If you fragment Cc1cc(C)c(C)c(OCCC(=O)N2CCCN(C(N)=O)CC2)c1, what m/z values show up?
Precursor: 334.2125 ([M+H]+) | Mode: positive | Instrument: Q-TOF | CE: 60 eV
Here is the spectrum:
119.0864	100	C9H11+
101.1078	24	C5H13N2+
91.0546	23	C7H7+
127.0876	22	C6H11N2O+
149.0964	15	C10H13O+
84.0814	13	C5H10N+
117.0704	10	C9H9+
137.0962	8	C9H13O+
CCS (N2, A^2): 183.2
